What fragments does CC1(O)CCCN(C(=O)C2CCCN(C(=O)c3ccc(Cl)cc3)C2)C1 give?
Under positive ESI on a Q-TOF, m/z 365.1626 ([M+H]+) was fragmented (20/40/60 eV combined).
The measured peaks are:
intense (over 30%)	138.9953, 365.1631
moderate (5 to 30%)	98.0970, 111.0003, 222.0685, 250.0630, 347.1528
CCS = 187.8
